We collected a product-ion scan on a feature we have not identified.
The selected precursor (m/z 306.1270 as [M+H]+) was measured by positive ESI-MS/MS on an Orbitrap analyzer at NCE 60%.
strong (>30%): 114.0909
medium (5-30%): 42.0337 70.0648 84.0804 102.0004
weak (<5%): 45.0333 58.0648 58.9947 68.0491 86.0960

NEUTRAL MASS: 305.1198
PRECURSOR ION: C15H20N3O2S+
FORMULA: C15H19N3O2S
RDBE: 8
SMILES: Cc1ccc(-c2nnc(SCCN3CCOCC3)o2)cc1
